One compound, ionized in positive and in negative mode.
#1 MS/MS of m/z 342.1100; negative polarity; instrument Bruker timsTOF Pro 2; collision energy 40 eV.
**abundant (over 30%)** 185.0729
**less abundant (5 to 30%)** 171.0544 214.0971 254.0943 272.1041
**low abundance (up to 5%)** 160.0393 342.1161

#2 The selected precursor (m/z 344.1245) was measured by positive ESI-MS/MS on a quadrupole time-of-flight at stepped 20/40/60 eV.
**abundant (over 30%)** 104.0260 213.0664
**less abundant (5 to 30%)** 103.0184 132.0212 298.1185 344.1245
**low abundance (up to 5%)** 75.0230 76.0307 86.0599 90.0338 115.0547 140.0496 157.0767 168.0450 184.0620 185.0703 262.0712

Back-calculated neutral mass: 343.1173 from 342.1100 as [M-H]-; 343.1172 from 344.1245 as [M+H]+.
Q: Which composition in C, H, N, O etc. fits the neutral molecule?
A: C17H17N3O5
Q: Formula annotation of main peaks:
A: from the [M-H]- precursor, 272.1041 C14H14N3O3-; 254.0943 C14H12N3O2-; 214.0971 C12H12N3O-; 185.0729 C11H9N2O-; 171.0544 C10H7N2O-
Q: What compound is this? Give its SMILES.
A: O=C(O)C1CN(C(=O)c2ccc(-c3nc(C4CC4)no3)cc2)CCO1
